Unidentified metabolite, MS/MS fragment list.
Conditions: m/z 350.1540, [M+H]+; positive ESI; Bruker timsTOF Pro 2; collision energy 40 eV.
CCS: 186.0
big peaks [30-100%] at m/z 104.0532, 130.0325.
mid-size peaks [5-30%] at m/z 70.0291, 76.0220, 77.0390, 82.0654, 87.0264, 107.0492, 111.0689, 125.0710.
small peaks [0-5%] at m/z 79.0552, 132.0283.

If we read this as [M+H]+, the neutral should be 350.1540 - 1.0073 = 349.1467 Da.
There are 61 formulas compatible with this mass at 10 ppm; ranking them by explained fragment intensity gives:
C14H24FN3O4S -1.2 ppm, 100%
C11H24N7O2PS +5.0 ppm, 100%
C17H23N3O3S +2.0 ppm, 98%
Same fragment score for C17H23N3O3S and C14H24FN3O4S; reported formula C17H23N3O3S (error +2.0 ppm, RDBE 8).
Interpreting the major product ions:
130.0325 C5H8NOS+, loss of C12H16N2O2
107.0492 C7H7O+, loss of C10H17N3O2S
104.0532 C4H10NS+, loss of C13H14N2O3
87.0264 C4H7S+, loss of C13H17N3O3
76.0220 C2H6NS+, loss of C15H18N2O3
Best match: O=C(COc1ccccc1)N1CCC(NC(=O)N2CCSCC2)C1 [C17H23N3O3S]
